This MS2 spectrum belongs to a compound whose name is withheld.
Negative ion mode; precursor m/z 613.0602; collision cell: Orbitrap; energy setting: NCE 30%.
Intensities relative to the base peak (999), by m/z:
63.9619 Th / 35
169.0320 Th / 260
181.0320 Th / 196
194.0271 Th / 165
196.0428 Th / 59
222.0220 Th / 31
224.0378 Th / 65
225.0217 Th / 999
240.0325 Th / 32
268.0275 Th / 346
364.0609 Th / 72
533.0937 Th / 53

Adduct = [M-H]-
Fragments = 268.0275 C11H10NO5S-; 181.0320 C9H9O2S-; 169.0320 C8H9O2S-
Formula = C29H24Cl2N2O7S
Groups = carboxylic acid, amide, sulfone, benzene ring, furan, aryl chloride
Smiles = CS(=O)(=O)c1cccc(CC(NC(=O)c2c(Cl)cc3c(c2Cl)CCN(C(=O)c2ccc4ccoc4c2)C3)C(=O)O)c1
Name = Lifitegrast
